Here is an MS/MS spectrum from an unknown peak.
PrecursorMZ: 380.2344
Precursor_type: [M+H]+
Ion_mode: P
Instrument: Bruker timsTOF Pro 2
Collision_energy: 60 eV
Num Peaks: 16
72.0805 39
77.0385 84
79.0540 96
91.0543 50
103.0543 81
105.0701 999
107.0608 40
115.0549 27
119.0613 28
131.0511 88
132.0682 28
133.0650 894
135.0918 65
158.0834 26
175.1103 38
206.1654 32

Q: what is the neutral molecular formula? C23H29N3O2. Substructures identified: amide, tertiary amine, aniline nitrogen, benzene ring, piperazine. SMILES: CCN1CCN(c2ccccc2NC(=O)CC2CCOc3ccccc32)CC1. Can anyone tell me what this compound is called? 2-(3,4-dihydro-2H-1-benzopyran-4-yl)-N-[2-(4-ethylpiperazin-1-yl)phenyl]acetamide.
